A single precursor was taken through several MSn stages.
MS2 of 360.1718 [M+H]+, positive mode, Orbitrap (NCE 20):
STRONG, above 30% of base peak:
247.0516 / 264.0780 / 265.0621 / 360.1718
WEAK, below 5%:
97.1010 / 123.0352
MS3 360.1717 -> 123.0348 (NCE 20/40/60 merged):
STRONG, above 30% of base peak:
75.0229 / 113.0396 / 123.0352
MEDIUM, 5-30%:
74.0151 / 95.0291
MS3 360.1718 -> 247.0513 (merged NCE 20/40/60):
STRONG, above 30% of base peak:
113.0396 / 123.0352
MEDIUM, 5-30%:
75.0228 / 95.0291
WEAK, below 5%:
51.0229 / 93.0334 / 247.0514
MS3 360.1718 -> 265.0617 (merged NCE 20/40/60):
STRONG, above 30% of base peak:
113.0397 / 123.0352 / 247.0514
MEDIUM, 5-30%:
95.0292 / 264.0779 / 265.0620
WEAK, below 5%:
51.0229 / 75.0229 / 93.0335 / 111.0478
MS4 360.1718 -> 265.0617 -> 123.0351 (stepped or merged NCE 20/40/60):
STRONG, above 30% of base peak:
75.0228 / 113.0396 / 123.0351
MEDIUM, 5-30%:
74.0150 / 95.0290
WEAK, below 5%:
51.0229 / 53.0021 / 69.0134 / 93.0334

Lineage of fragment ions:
C19H23FN3O3+ -(C7H15N)-> C12H8FN2O3+
C19H23FN3O3+ -(C4H14FN)-> C15H9N2O3+
{"formula": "C19H22FN3O3", "smiles": "COc1cc(=O)n(-c2ccc(F)cc2)nc1C(=O)NC1CCCCCC1"}
